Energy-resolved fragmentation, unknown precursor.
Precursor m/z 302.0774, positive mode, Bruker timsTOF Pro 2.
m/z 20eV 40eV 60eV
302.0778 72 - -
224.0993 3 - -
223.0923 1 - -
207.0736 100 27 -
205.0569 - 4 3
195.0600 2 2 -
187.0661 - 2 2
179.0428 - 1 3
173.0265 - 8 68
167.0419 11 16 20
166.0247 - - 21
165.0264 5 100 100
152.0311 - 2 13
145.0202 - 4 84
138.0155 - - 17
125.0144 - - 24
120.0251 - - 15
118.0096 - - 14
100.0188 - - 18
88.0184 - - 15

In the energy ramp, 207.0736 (C11H9F2N2+) starts as the base peak and 165.0264 (C8H3F2N2+) ends as it.
Adduct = [M+H]+
Fragments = 207.0736 C11H9F2N2+; 167.0419 C8H5F2N2+; 165.0264 C8H3F2N2+; 152.0311 C8H4F2N+; 145.0202 C8H2FN2+; 138.0155 C7H2F2N+
Formula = C12H13F2N3O2S
Smiles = CS(=O)(=O)NC1CCN(c2c(F)cc(C#N)cc2F)C1
